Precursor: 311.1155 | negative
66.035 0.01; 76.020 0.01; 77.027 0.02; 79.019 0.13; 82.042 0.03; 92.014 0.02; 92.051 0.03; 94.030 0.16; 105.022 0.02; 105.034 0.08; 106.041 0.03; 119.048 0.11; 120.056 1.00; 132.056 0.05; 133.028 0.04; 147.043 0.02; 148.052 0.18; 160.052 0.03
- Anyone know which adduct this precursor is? [M-H]-
- Determine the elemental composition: C16H16N4O3
- Which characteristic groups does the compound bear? amide; alcohol; benzene ring; furan
- Predicted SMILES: O=C(NCCc1nnc(-c2ccco2)[nH]1)c1cccc(CO)c1
- Instrument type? Bruker timsTOF Pro 2
- Collision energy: 60 eV
- CCS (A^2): 172.2
